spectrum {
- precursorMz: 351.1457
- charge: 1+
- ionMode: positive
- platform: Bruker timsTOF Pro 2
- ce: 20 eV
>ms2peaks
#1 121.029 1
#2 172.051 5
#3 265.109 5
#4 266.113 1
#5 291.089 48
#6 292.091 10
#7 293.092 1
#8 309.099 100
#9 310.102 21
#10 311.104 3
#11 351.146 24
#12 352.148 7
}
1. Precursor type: [M+H]+
2. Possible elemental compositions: C12H24ClN6O2P (-0.8 ppm), C19H18N4O3 (+1.5 ppm), C16H28Cl2N2S (+9.7 ppm); 76 CHNOPSFCl formulas within 10 ppm
3. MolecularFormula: C19H18N4O3
4. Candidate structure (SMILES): CC(C)OC(=O)c1ccc(NC(=O)c2ccc(-n3cncn3)cc2)cc1
